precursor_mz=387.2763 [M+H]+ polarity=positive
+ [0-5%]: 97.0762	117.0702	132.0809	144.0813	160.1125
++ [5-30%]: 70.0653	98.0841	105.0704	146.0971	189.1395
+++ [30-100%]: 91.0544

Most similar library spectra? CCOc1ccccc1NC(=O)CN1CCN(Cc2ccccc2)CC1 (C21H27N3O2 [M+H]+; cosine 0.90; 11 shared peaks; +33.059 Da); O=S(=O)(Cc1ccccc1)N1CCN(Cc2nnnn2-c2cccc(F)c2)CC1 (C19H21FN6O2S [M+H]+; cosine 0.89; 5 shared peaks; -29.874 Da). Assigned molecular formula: C22H34N4O2. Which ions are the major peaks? 189.1395 C12H17N2+; 146.0971 C10H12N+; 98.0841 C5H10N2+; 91.0544 C7H7+; 70.0653 C4H8N+. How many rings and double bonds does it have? 8. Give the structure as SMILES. C1CCC(CC(=O)NCC)N(C(=O)CN2CCN(Cc3ccccc3)CC2)C1. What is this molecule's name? 2-{1-[2-(4-benzylpiperazin-1-yl)acetyl]piperidin-2-yl}-N-ethylacetamide. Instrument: Bruker timsTOF Pro 2. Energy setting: 60 eV. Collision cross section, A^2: 202.5.
